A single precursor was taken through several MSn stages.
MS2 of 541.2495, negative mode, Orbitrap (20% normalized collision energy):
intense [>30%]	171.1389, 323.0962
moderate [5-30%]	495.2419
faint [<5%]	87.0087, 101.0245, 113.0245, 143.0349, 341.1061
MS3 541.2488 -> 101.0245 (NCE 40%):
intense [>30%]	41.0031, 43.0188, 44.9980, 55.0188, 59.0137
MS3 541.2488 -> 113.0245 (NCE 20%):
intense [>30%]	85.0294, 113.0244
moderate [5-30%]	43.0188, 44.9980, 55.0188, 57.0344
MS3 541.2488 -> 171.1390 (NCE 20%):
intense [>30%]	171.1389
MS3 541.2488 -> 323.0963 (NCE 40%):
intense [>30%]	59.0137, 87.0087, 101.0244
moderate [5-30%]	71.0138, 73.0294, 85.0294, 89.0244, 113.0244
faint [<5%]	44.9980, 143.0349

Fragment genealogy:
C23H41O14- -(C19H36O11)-> C4H5O3-
C23H41O14- -(C18H36O11)-> C5H5O3-
C23H41O14- -(C13H22O12)-> C10H19O2-
C23H41O14- -(C11H22O4)-> C12H19O10-
Q: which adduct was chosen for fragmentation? [M+HCOO]-. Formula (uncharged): C22H40O12. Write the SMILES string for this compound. CC(C)CCCCCCC(=O)OCC1OC(OC2OC(CO)C(O)C(O)C2O)C(O)C(O)C1O.
